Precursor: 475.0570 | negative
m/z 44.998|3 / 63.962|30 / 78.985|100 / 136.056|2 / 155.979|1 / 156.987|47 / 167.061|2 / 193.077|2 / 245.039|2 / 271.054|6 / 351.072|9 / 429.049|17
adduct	[M+HCOO]-
formula	C18H20ClFN2O3S2
smiles	CS(=O)(=O)N(CC(=O)NCCSCc1cccc(Cl)c1)c1ccc(F)cc1
name	N-{2-[(3-chlorobenzyl)sulfanyl]ethyl}-2-[4-fluoro(methylsulfonyl)anilino]acetamide
instrument	Orbitrap ID-X
collision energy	stepped or merged NCE 15/20/60
